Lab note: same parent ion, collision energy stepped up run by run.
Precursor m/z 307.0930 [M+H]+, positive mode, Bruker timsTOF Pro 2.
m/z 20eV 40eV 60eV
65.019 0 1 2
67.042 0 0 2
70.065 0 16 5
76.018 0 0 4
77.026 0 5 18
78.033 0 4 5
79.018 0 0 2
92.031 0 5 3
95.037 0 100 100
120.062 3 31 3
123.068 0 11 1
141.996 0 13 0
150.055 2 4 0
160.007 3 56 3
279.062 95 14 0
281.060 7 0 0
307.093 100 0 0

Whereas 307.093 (C12H17F2N2O3S+) is the most intense fragment under gentle conditions, 95.037 (C5H5NO+) prevails under harsh ones.
Fragments: 279.062 C10H13F2N2O3S+, 160.007 C5H6NO3S+, 123.068 C7H9NO+, 120.062 C5H8F2N+, 95.037 C5H5NO+, 77.026 C5H3N+, 70.065 C4H8N+
Formula: C12H16F2N2O3S
Name: N-cyclopropyl-N-(2,2-difluoroethyl)-6-ethoxypyridine-3-sulfonamide
Smiles: CCOc1ccc(S(=O)(=O)N(CC(F)F)C2CC2)cn1
